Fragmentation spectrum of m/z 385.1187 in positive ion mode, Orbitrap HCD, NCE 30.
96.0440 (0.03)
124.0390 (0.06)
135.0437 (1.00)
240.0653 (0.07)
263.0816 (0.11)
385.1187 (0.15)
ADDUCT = [M+H-H2O]+
FORMULA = C23H18N2O5
DIAGNOSTIC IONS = 135.0437 = methylenedioxybenzyl or methoxybenzoyl
SMILES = O=C(CC1(O)C(=O)N(Cc2ccc3c(c2)OCO3)c2ccccc21)c1ccccn1
